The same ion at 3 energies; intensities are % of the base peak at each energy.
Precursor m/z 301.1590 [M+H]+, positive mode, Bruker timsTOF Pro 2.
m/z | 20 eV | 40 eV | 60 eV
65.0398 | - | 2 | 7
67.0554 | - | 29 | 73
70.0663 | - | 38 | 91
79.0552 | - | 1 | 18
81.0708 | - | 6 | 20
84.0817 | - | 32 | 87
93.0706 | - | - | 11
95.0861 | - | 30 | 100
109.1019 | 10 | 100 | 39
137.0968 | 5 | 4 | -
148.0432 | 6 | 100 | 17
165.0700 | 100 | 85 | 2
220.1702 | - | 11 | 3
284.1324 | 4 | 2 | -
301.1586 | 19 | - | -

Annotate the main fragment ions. 220.1702 C14H22NO+; 148.0432 C5H10NO2S+; 109.1019 C8H13+; 95.0861 C7H11+; 93.0706 C7H9+; 84.0817 C5H10N+; 81.0708 C6H9+; 79.0552 C6H7+
What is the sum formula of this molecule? C14H24N2O3S
Can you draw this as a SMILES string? NS(=O)(=O)CC1CCCN1C(=O)CC1CC2CCC1C2
